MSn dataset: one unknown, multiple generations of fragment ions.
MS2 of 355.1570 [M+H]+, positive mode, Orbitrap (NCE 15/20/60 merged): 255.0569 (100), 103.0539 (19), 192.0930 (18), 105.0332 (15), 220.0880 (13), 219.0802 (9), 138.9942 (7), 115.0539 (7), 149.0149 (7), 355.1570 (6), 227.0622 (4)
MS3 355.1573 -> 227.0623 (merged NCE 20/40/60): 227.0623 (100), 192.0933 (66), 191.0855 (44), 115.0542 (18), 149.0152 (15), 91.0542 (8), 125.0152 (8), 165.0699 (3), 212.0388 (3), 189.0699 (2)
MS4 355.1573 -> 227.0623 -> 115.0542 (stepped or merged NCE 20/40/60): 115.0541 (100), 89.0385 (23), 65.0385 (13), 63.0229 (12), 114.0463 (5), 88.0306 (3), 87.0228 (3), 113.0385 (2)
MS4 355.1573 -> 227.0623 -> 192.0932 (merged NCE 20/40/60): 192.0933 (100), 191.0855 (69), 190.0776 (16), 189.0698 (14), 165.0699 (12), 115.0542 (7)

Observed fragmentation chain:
C21H24ClN2O+ -(C6H12N2O)-> C15H12Cl+ -(C6H5Cl)-> C9H7+
C21H24ClN2O+ -(C6H12N2O)-> C15H12Cl+ -(Cl)-> C15H12+
Question: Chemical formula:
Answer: C21H23ClN2O
Question: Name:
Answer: 1-(8-chloro-4-phenyl-2,3-dihydro-1-benzoxepin-5-yl)-4-methylpiperazine
Question: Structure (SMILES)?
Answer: CN1CCN(C2=C(c3ccccc3)CCOc3cc(Cl)ccc32)CC1
